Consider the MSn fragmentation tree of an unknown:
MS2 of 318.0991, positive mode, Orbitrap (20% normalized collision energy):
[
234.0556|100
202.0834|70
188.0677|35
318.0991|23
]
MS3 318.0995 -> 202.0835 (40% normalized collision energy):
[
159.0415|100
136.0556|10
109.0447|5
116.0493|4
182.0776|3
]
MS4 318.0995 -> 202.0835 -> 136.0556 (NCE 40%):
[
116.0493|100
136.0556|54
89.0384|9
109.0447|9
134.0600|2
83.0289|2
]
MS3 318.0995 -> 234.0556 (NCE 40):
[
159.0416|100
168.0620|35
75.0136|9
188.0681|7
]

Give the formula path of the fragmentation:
C12H15F3N5S+ -(C2H4N4S)-> C10H11F3N+ -(C2H4F2)-> C8H7FN+
C12H15F3N5S+ -(C2H4N4)-> C10H11F3NS+
Name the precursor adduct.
[M+H]+
Formula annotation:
C12H14F3N5S
Canonical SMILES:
Cn1nnnc1SCCNCc1ccccc1C(F)(F)F
